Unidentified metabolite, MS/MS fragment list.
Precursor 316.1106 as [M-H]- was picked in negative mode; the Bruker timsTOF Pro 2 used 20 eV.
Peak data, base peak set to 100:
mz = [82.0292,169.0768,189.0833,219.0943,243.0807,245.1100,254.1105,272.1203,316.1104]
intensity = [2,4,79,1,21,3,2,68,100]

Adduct [M-H]- -> M = 316.1106 + 1.0073 = 317.1179 Da
Tolerance 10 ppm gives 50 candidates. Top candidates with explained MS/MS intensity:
C17H20NO3P -0.6 ppm, 100%
C16H16FN3O3 +1.0 ppm, 100%
C9H24N3O5PS +1.4 ppm, 100%
C9H13F2N9O2 +5.8 ppm, 100%
C11H19N5O4S +6.6 ppm, 100%
Fragment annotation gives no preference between C16H16FN3O3 and C17H20NO3P; C16H16FN3O3 is the formula (+1.0 ppm, RDBE 10).
Can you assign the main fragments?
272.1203 C15H15FN3O-, loss of carbon dioxide (CO2)
189.0833 C11H10FN2-, loss of C5H5NO3
169.0768 C11H9N2-, loss of C5H6FNO3
Annotation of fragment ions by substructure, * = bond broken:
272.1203 *C1(NC(=O)c2ccc(-n3nc(C)cc3C)c(F)c2)CC1
189.0833 *c1ccc(-n2nc(C)cc2C)c(F)c1
169.0768 *c1ccc(-n2nc(C)cc2C)c(*)c1
Assigned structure Cc1cc(C)n(-c2ccc(C(=O)NC3(C(=O)O)CC3)cc2F)n1; molecular formula C16H16FN3O3.
